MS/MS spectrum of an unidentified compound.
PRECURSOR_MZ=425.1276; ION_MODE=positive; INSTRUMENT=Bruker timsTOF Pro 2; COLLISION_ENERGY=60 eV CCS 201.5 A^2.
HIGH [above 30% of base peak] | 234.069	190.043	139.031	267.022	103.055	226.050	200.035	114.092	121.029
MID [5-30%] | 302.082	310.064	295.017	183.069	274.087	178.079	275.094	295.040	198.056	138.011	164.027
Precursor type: [M+H]+. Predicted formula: C23H21ClN2O4. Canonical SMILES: O=C1c2oc3ccccc3c(=O)c2C(c2cccc(Cl)c2)N1CCN1CCOCC1.
